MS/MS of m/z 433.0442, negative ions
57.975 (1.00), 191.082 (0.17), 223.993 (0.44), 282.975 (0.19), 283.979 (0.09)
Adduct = [M-H]-
Neutral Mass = 434.0519
Candidate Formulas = C18H15FN4O4S2 (-0.9 ppm), C13H20Cl2F4O7 (-1.7 ppm), C11H20FN4O7PS2 (+4.5 ppm); 182 CHNOPSFCl formulas within 5 ppm
Formula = C18H15FN4O4S2
Smiles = O=S(=O)(c1ccc(F)c(C#N)c1)N(Cc1ccc(OC)cc1OC)c1ncns1
Instrument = Orbitrap ID-X
Collision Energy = 20% (normalized)
